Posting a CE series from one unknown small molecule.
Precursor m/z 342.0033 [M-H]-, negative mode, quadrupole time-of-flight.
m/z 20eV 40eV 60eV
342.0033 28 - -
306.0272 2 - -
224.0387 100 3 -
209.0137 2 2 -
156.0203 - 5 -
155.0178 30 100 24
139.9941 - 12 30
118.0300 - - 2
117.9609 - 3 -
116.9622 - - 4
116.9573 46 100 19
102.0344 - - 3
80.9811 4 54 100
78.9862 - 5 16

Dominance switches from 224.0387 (C10H10NO3S-) to 80.9811 (C4HS-) across the collision energy range.
fragments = 224.0387 C10H10NO3S-, 155.0178 C7H7O2S-, 116.9573 C4H2ClS-, 80.9811 C4HS-, 78.9862 CH3O2S-
formula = C14H14ClNO3S2
name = 5-chloro-N-[1-(4-methanesulfonylphenyl)ethyl]thiophene-2-carboxamide
smiles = CC(NC(=O)c1ccc(Cl)s1)c1ccc(S(C)(=O)=O)cc1
